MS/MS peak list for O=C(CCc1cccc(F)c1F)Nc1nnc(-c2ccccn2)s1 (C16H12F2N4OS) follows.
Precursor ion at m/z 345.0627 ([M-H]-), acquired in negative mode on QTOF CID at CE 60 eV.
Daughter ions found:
65.016 12
134.041 11 C8H5FN-
159.039 7
161.052 100
162.037 79 C9H5FNO-
169.041 39
189.047 58
209.054 20
Collision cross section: 181.1
